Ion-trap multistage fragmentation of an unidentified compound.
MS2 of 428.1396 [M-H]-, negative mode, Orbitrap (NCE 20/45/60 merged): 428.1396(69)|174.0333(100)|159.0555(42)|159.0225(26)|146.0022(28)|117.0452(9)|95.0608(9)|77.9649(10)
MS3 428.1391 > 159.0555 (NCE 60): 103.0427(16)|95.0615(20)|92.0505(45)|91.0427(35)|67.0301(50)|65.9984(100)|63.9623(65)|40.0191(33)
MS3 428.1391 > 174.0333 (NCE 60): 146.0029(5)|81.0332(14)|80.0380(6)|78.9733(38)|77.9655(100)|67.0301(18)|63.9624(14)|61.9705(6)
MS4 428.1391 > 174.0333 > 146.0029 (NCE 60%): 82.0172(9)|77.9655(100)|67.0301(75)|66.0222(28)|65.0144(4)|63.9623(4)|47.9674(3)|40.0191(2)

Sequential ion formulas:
C20H22N5O4S- -(C15H14N2O2)-> C5H8N3O2S- -(C2H4)-> C3H4N3O2S-
FORMULA: C20H23N5O4S
SMILES: CCn1cnc(S(=O)(=O)N2CCC(C(=O)Nc3cccc(-c4ccno4)c3)CC2)c1
NAME: 1-[(1-ETHYL-1H-IMIDAZOL-4-YL)SULFONYL]-N-[3-(1,2-OXAZOL-5-YL)PHENYL]PIPERIDINE-4-CARBOXAMIDE
